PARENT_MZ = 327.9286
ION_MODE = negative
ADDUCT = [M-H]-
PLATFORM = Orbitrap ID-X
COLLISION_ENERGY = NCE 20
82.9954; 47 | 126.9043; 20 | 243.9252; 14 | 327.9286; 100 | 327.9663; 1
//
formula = C11H8INOS
groups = amide; benzene ring; thiophene
smiles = O=C(Nc1ccc(I)cc1)c1cccs1
